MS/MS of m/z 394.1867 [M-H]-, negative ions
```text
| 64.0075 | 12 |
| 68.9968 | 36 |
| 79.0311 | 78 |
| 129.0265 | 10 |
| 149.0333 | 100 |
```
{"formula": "C19H24F3N5O", "rdbe": "9", "smiles": "CN1CCN(Cc2ccccc2)C(CNC(=O)c2cc(C(F)(F)F)nn2C)C1", "instrument": "Bruker timsTOF Pro 2", "collision_energy": "40 eV", "ccs": "197.2"}
